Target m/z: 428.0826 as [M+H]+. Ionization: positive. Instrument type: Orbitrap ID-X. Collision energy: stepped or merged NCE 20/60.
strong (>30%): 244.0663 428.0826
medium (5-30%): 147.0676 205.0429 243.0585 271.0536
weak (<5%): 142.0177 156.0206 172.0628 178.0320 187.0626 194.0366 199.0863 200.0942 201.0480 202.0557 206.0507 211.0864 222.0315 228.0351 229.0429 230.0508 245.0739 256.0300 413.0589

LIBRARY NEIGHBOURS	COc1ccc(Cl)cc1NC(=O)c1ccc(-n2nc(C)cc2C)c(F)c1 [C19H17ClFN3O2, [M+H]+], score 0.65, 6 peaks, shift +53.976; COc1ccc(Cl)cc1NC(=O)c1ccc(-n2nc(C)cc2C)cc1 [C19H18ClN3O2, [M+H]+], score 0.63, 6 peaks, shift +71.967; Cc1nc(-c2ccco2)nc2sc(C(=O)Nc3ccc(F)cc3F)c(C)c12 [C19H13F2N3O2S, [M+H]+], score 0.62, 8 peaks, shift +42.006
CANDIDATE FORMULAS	C20H20Cl2FNO4 (0.0 ppm), C21H18ClN3O3S (-1.0 ppm), C15H20Cl2F5NO3 (+3.0 ppm), C12H17F4NO11 (+3.6 ppm), C11H19F2NO14 (-4.8 ppm); 131 CHNOPSFCl formulas within 5 ppm
FORMULA	C21H18ClN3O3S
SMILES	COc1ccc(-c2cn3c(CC(=O)Nc4ccc(OC)c(Cl)c4)csc3n2)cc1
